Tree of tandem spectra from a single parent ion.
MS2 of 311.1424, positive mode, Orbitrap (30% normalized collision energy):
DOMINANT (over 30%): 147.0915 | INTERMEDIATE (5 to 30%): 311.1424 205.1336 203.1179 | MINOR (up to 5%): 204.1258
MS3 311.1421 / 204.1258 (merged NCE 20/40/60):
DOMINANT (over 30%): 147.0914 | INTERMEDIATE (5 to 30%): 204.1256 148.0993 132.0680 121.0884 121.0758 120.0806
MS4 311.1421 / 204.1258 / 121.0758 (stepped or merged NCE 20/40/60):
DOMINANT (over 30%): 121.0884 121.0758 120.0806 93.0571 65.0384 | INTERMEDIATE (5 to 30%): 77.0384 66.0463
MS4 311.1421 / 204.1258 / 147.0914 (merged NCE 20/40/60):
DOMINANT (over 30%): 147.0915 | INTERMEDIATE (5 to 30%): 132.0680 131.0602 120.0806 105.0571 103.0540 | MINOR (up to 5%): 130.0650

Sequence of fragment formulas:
C15H23N2O3S+, minus C3H7O2S gives C12H16N2O+, minus C3H5O gives C9H11N2+
{"adduct": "[M+H]+", "formula": "C15H22N2O3S", "smiles": "C(C)C(=O)N1CCCc2cc(NS(=O)(=O)C(C)C)ccc21"}
